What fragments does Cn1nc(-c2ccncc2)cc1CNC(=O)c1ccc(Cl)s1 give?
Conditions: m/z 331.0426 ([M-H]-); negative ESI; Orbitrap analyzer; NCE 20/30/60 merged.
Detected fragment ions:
54.034|0.15
80.980|0.56
116.956|1.00
158.072|0.33
202.061|0.02
213.077|0.06
295.065|0.03
331.042|0.42
